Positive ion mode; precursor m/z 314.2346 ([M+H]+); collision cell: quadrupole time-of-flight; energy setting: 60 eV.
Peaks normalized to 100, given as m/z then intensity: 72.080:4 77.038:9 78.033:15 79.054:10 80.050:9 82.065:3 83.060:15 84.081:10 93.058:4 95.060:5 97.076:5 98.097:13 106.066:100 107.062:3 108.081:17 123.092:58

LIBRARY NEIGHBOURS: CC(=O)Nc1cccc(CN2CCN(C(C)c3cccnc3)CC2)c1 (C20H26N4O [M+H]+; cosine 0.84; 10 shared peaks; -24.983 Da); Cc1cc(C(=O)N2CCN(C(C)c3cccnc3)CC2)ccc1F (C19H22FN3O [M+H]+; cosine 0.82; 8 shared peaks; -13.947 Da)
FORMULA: C18H27N5
FRAGMENTS: 123.092 C7H11N2+; 108.081 C7H10N+; 106.066 C7H8N+; 83.060 C4H7N2+; 78.033 C5H4N+
SMILES: c1cnc(C(CC)N2CCN(C(C)c3cccnc3)CC2)n1C
NAME: 1-[1-(1-methyl-1H-imidazol-2-yl)propyl]-4-[1-(pyridin-3-yl)ethyl]piperazine
